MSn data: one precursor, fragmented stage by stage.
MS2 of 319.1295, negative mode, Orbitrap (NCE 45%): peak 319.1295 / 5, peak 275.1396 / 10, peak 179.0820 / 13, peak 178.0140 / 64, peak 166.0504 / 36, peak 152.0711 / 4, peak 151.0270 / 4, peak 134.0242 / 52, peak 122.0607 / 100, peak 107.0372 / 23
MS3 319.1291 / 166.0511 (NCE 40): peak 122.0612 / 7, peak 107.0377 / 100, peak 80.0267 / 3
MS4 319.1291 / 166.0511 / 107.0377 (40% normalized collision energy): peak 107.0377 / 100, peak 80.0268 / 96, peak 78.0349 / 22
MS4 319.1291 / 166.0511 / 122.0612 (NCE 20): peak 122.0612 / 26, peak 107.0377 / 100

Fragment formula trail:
C16H19N2O5-, minus C8H11NO2 gives C8H8NO3-, minus C2H3O2 gives C6H5NO-
C16H19N2O5-, minus C8H11NO2 gives C8H8NO3-, minus CO2 gives C7H8NO-
ADDUCT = [M-H]-
FORMULA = C16H20N2O5
SMILES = COc1cc(NC(=O)CN2CCCCCC2=O)ccc1C(=O)O
